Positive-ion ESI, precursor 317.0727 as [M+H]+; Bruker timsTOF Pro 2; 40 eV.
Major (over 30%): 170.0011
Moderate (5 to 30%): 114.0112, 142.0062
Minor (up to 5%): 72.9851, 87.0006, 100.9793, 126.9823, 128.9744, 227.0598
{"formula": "C13H17ClN2O3S", "groups": "amide; methoxy; pyridine; aryl chloride", "smiles": "COc1ncc(C(=O)N2CC(C)S(=O)C(C)C2)cc1Cl"}
